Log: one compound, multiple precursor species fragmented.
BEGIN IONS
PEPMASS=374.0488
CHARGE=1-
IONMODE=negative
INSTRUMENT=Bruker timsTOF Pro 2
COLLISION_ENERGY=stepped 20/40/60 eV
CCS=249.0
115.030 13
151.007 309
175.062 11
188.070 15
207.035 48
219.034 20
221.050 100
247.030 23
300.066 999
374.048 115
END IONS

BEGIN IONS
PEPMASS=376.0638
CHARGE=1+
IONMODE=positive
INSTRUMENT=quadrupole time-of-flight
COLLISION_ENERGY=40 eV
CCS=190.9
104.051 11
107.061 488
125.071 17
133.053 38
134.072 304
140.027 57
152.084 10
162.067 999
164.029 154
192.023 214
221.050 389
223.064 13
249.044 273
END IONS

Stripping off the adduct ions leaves 375.0561 from 374.0488 as [M-H]-, 375.0565 from 376.0638 as [M+H]+.
1. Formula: C16H14ClN5O2S
2. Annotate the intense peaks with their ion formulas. from the [M+H]+ precursor, 249.044 C10H9N4O2S+, 221.050 C9H9N4OS+, 192.023 C8H6N3OS+
3. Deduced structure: Cc1nc2nc(SCC(=O)Nc3ccc(Cl)cc3)[nH]c(=O)c2nc1C
